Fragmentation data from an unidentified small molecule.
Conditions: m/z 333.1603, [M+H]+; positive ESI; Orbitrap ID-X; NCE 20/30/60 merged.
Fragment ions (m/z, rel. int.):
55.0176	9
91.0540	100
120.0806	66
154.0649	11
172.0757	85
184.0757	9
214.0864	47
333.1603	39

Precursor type [M+H]+; M(neutral) = 333.1603 - 1.0073 = 332.1530 Da.
Of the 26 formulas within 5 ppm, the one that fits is C21H20N2O2 (+1.6 ppm, RDBE 13).
Fragment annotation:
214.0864 C13H12NO2+, loss of C8H9N
184.0757 C12H10NO+, loss of C9H11NO
172.0757 C11H10NO+, loss of C10H11NO
154.0649 C11H8N+, loss of C10H13NO2
120.0806 C8H10N+, loss of C13H11NO2
91.0540 C7H7+, loss of C14H14N2O2; benzyl/tropylium
55.0176 C3H3O+, loss of C18H18N2O
Interpreted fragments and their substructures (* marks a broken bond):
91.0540 *Cc1ccccc1
State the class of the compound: Organoheterocyclic compounds > Benzoxazines
Output: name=N-(2-benzyl-2,3-dihydro-1H-naphtho[1,2-e][1,3]oxazin-10-yl)acetamide; formula=C21H20N2O2; smiles=CC(=O)Nc1cccc2ccc3c(c12)CN(Cc1ccccc1)CO3
